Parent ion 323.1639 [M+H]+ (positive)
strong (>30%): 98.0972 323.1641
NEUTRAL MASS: 322.1560
FORMULA: C16H23ClN4O
FRAGMENTS: 98.0972 C6H12N+
SMILES: CN1CCCC(N2CCN(C(=O)c3cc(Cl)ccn3)CC2)C1
NAME: 1-(4-chloropyridine-2-carbonyl)-4-(1-methylpiperidin-3-yl)piperazine
INSTRUMENT: Bruker timsTOF Pro 2
COLLISION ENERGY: 20 eV
CCS: 169.0
